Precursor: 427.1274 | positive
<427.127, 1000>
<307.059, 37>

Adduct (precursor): [M+H]+. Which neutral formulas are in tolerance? C15H24FN2O9P (-0.5 ppm), C18H23FN4O3S2 (+1.3 ppm), C20H19ClN6O3 (-1.4 ppm), C18H28Cl2O7 (-2.5 ppm); 132 CHNOPSFCl formulas within 5 ppm. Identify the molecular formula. C20H19ClN6O3. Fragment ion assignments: 307.059 C13H12ClN4O3+. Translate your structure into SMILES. c1cc(Cl)ccc1-n1nc(C(=O)N2CCN(c3ccccn3)CC2)c(=O)n(C)c1=O. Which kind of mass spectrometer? Orbitrap ID-X. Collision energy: NCE 20.
